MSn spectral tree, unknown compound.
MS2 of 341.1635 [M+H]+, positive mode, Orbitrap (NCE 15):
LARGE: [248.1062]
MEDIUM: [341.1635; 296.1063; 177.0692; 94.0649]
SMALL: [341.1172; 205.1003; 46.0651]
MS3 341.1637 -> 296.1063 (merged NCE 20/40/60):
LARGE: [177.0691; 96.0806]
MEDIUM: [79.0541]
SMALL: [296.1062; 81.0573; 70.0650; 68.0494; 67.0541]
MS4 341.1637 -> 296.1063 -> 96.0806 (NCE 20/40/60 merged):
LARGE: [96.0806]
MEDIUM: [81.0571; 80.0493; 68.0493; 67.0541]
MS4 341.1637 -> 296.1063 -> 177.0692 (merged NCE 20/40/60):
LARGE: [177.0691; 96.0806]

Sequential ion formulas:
C15H25N4O3S+ -(C2H7N)-> C13H18N3O3S+ -(C7H8N2O3S)-> C6H10N+
C15H25N4O3S+ -(C2H7N)-> C13H18N3O3S+ -(C7H5NO)-> C6H13N2O2S+
{"formula": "C15H24N4O3S", "smiles": "O=C(NCC1CCN(S(=O)(=O)N(C)C)CC1)Nc1ccccc1"}
